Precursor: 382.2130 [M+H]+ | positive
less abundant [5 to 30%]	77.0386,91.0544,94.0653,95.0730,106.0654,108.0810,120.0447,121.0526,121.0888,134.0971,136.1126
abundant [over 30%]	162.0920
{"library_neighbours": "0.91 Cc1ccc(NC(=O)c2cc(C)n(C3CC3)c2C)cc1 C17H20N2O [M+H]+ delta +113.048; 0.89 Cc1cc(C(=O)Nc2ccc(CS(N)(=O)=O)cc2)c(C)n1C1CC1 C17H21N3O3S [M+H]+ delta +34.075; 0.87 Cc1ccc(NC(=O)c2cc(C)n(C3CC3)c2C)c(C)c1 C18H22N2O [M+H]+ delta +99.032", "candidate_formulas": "C22H27N3O3 (+1.3 ppm), C12H25F2N9O3 (+2.3 ppm), C19H28F5NO (-8.9 ppm), C18H31N5S2 (+9.5 ppm); 50 CHNOPSFCl formulas within 10 ppm", "formula": "C22H27N3O3", "groups": "amide; benzene ring; morpholine", "smiles": "c1c(C(=O)Nc2cccc(C(=O)N3CCOCC3)c2C)c(C)n(C2CC2)c1C", "name": "1-cyclopropyl-2,5-dimethyl-N-[2-methyl-3-(morpholine-4-carbonyl)phenyl]-1H-pyrrole-3-carboxamide", "instrument": "Bruker timsTOF Pro 2", "collision_energy": "60 eV", "ccs": "203.8"}
